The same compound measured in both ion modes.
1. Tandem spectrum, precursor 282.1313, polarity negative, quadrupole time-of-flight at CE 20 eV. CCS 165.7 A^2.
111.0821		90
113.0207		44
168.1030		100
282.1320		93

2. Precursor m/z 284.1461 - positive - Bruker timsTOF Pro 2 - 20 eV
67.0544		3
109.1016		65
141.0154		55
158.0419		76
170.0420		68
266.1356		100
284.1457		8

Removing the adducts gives 283.1386 from 282.1313 as [M-H]-; 283.1388 from 284.1461 as [M+H]+.
Q: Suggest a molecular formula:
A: C15H19F2NO2
Q: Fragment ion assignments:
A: from the [M-H]- precursor, 168.1030 C9H14NO2-, 113.0207 C6H3F2-, 111.0821 C7H11O-
Q: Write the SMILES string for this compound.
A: CC1(CNC(=O)c2cccc(F)c2F)CCCCC1O
